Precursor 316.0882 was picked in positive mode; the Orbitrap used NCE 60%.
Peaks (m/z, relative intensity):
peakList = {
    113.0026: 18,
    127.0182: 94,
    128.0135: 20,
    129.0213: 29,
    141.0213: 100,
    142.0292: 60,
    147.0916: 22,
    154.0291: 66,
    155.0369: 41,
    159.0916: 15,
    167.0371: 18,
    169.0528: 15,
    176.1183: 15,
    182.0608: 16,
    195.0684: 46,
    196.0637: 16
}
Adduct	[M+H]+
Formula	C13H18ClN3O2S
Groups	aniline nitrogen, sulfonamide, pyridine, piperidine, aryl chloride
Smiles	S(=O)(=O)(NC1CCCN(c2ccncc2Cl)C1)C1CC1
Name	N-[1-(3-chloropyridin-4-yl)piperidin-3-yl]cyclopropanesulfonamide
